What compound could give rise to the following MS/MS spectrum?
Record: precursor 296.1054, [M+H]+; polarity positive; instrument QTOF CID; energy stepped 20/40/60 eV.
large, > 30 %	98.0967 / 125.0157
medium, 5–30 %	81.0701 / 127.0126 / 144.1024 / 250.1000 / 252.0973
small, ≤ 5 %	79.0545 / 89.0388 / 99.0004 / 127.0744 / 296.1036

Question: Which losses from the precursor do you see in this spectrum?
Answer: CH2O2 (formic acid (or H2O + CO)) to 250.1000
Question: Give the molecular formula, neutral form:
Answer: C15H18ClNO3
Question: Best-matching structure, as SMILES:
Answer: O=C(Cc1ccc(Cl)cc1)NC1(C(=O)O)CCCCC1
